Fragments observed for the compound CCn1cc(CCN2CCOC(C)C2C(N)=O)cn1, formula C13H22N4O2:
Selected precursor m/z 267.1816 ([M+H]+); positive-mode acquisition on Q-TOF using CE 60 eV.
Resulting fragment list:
{"ions": [[68.050,13],[69.045,7],[78.034,3],[95.061,100],[123.092,16]]}
CCS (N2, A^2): 160.4
